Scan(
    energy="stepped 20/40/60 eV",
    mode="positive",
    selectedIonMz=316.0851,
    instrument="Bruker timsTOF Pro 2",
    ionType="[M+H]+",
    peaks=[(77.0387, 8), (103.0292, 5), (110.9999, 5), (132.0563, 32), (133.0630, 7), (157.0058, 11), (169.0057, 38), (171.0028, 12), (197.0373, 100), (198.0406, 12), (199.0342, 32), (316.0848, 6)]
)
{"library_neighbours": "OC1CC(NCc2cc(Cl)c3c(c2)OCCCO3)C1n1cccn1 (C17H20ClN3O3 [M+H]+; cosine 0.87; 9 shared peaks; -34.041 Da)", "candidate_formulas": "C8H16Cl2FN7O (+0.3 ppm), C9H14ClN9S (-1.0 ppm), C16H14ClN3O2 (+1.2 ppm), C14H10F5N3 (-5.3 ppm), C12H10ClN9 (+9.7 ppm); 56 CHNOPSFCl formulas within 10 ppm", "formula": "C16H14ClN3O2", "fragments": "197.0373 C10H10ClO2+; 169.0057 C8H6ClO2+; 157.0058 C7H6ClO2+; 132.0563 C7H6N3+; 110.9999 C6H4Cl+; 103.0292 C6H3N2+; 77.0387 C6H5+", "smiles": "N#Cc1ccc(NCc2cc(Cl)c3c(c2)OCCCO3)nc1", "name": "6-{[(9-chloro-3,4-dihydro-2H-1,5-benzodioxepin-7-yl)methyl]amino}pyridine-3-carbonitrile"}
